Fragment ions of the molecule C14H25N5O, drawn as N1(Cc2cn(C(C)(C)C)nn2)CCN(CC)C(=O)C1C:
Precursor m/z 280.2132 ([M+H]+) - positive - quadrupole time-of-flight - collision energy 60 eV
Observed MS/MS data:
[72.0814,50](C4H10N+) [80.0502,76](C5H6N+) [82.0407,41](C3H4N3+) [84.0815,58](C5H10N+) [94.0658,95](C6H8N+) [97.0765,63](C5H9N2+) [112.0999,58](C6H12N2+) [127.1235,100](C7H15N2+)
CCS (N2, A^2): 172.0
